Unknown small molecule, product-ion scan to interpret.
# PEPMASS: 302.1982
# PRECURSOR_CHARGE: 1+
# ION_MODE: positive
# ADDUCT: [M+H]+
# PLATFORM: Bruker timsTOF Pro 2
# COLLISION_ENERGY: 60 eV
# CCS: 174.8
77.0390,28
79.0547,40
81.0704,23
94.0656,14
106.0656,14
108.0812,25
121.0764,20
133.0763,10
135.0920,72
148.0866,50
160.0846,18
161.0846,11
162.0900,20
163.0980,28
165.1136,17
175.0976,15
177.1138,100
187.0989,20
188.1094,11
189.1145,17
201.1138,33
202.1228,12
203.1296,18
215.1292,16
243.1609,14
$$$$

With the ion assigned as [M+H]+, the free molecule has mass 302.1982 - 1.0073 = 301.1909.
Searched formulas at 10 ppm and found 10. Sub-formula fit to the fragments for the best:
C13H24FN5O2 -1.6 ppm, 45%
C16H23N5O +2.2 ppm, 96%
C14H28N3O2P -3.3 ppm, 44%
C15H27NO5 +6.6 ppm, 56%
Peak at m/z 135.0920: consistent with C8H11N2+ from C16H23N5O, impossible for C15H27NO5.
Chosen: C16H23N5O. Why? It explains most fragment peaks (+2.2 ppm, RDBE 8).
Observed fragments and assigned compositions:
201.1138 C11H13N4+, loss of C5H11NO
177.1138 C9H13N4+, loss of C7H11NO
163.0980 C8H11N4+, loss of C8H13NO
148.0866 C8H10N3+, loss of C8H14N2O
135.0920 C8H11N2+, loss of C8H13N3O
108.0812 C7H10N+, loss of C9H14N4O
81.0704 C6H9+, loss of C10H15N5O
79.0547 C6H7+, loss of C10H17N5O
77.0390 C6H5+, loss of C10H19N5O
Compound: Nc1nc2c(c(N3CCC4NC(=O)CCC4C3)n1)CCCC2; Formula: C16H23N5O
